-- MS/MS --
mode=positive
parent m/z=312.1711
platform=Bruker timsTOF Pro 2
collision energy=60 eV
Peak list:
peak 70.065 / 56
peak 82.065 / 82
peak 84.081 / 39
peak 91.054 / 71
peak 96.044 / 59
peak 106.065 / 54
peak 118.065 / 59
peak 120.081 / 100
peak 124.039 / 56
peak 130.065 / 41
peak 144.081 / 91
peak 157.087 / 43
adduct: [M+H]+
neutral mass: 311.1634
fragments: 144.081 C10H10N+; 120.081 C8H10N+; 96.044 C5H6NO+; 91.054 C7H7+; 82.065 C5H8N+
diagnostic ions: 91.054 = benzyl/tropylium; 70.065 = pyrrolinium (proline/pyrrolidine immonium)
formula: C18H21N3O2
rdbe: 10
groups: amide, tertiary amine, benzene ring, pyrrolidine
smiles: Cc1cc(CC(=O)N2CC3CCCN3Cc3ccccc32)no1
